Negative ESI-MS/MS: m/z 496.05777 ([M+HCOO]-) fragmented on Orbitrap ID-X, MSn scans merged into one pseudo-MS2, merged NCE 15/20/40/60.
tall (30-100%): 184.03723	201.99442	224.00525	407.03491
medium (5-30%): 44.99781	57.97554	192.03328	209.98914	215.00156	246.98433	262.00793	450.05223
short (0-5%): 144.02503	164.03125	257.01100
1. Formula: C18H13ClF3N7S
2. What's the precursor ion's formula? C19H14ClF3N7O2S-
3. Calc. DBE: 14
4. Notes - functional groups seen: thioether, benzene ring, trifluoromethyl, aryl chloride
5. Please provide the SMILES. Cn1c(SCc2nnnn2-c2ccc(C(F)(F)F)cc2)nnc1-c1ccccc1Cl
